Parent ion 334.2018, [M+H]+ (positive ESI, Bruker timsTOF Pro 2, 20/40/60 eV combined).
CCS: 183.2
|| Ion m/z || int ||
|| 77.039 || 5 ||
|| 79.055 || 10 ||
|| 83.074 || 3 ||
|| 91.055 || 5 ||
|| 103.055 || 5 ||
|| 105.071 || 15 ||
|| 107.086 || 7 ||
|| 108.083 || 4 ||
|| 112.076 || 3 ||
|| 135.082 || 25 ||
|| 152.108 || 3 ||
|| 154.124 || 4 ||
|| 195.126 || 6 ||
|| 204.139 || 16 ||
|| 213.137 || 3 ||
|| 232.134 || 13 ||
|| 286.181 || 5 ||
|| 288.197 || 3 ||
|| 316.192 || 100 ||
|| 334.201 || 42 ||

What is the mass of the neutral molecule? 333.1940. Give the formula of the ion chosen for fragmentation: C19H28NO4+. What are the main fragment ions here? 316.192 C19H26NO3+, 232.134 C14H18NO2+, 204.139 C13H18NO+, 135.082 C9H11O+, 105.071 C8H9+. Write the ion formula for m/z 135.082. C9H11O+. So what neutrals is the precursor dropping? H2O (water) to 316.192. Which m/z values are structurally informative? 91.055 = benzyl/tropylium; 77.039 = phenyl. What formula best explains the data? C19H27NO4. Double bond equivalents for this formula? 7. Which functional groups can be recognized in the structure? amide; alcohol; benzene ring; pyrrolidine. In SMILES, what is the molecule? CCc1ccc(OCC(=O)N2CCCC2C2COCCC2O)cc1.
